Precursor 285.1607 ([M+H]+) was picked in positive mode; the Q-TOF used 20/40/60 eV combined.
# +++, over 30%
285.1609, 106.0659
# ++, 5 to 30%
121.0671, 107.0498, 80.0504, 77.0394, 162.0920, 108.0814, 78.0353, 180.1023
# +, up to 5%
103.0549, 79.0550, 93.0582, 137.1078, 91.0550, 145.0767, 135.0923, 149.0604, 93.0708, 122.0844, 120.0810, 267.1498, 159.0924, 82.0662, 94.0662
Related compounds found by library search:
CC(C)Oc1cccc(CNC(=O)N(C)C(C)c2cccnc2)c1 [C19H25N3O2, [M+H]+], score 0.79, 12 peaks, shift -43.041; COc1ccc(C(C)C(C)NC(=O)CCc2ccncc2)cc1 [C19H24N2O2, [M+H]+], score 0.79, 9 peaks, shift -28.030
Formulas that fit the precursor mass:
C8H22FN6O2P (+2.9 ppm), C17H20N2O2 (+3.3 ppm), C7H18F2N8O2 (+4.7 ppm); 22 CHNOPSFCl formulas within 10 ppm
Elemental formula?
C17H20N2O2
Give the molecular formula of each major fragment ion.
121.0671 C8H9O+; 107.0498 C7H7O+; 106.0659 C7H8N+
Structure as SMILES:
CC(c1cccnc1)N(C)C(=O)CCc1cccc(O)c1
